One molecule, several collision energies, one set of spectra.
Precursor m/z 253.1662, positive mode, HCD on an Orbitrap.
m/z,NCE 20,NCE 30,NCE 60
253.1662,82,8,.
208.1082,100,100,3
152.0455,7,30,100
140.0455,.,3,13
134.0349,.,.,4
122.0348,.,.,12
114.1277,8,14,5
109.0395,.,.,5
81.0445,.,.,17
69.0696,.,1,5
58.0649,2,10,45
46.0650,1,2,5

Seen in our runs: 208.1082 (C10H14N3O2+) tops the low-energy scan, 152.0455 (C6H6N3O2+) tops the high-energy scan.
Question: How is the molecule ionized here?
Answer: [M+H]+
Question: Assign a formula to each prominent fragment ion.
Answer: 208.1082 C10H14N3O2+, 152.0455 C6H6N3O2+, 140.0455 C5H6N3O2+, 122.0348 C5H4N3O+, 114.1277 C7H16N+, 81.0445 C4H5N2+, 58.0649 C3H8N+
Question: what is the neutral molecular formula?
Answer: C12H20N4O2
Question: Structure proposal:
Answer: CN(C)CC(C)(C)CNc1ncc(C(=O)O)cn1
